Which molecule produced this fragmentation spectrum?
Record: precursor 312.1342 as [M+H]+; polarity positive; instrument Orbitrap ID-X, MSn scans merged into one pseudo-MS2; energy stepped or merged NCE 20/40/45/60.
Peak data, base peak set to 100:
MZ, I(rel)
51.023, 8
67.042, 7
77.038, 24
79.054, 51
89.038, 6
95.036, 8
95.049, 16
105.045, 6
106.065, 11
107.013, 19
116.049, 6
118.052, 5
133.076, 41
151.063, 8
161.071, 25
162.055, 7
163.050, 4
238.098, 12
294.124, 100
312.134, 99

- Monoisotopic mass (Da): 311.1270
- Fragmentation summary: 294.124 C17H16N3O2+, 133.076 C8H9N2+, 79.054 C6H7+
- Which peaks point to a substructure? 77.038 = phenyl
- Chemical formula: C17H17N3O3
- Annotated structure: c1nc2c(c(C(=O)Nc3ccc4c(c3)OCCO4)n1)CCCC2
